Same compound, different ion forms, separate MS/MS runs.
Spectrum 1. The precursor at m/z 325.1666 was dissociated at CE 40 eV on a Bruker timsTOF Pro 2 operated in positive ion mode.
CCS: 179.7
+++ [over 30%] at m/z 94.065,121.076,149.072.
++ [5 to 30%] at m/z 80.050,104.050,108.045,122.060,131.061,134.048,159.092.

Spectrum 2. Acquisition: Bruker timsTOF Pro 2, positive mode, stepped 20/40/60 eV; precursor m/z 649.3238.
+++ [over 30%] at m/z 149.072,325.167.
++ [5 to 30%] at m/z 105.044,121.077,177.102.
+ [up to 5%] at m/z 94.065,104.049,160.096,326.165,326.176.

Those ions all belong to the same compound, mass 324.1593 from 325.1666 as [M+H]+, 324.1583 from 649.3238 as [2M+H]+.
Neutral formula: C18H20N4O2
Formula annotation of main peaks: from the [M+H]+ precursor, 149.072 C8H9N2O+, 121.076 C7H9N2+, 108.045 C6H6NO+, 94.065 C6H8N+, 80.050 C5H6N+
Identify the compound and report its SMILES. CC1CN(C(=O)C2CC2c2cnn(C)c2)c2ccccc2NC1=O
